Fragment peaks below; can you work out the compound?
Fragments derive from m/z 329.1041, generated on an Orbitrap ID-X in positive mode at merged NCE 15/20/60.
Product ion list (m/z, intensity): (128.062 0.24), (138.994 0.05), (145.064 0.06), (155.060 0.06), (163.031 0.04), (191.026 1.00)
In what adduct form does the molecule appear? [M+H]+. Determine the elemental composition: C18H17ClN2O2. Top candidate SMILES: Clc1ccc(-c2ccc(CNCCOc3ccccn3)o2)cc1.
